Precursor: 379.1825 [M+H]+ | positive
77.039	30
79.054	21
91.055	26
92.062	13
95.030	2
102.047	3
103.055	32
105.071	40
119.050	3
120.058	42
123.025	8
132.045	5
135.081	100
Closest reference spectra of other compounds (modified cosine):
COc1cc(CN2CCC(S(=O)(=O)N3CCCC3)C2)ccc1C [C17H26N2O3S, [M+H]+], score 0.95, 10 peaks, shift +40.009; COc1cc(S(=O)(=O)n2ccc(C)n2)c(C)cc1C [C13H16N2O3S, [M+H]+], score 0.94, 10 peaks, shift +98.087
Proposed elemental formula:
C23H23FN2O2
Determine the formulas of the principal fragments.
92.062 C7H8+; 79.054 C6H7+; 77.039 C6H5+
Diagnostic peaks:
77.039 = phenyl
What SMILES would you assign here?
COc1cc(CNCc2cccc(NC(=O)c3ccc(F)cc3)c2)ccc1C
Instrument:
Bruker timsTOF Pro 2
Energy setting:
60 eV
Collision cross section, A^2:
201.1
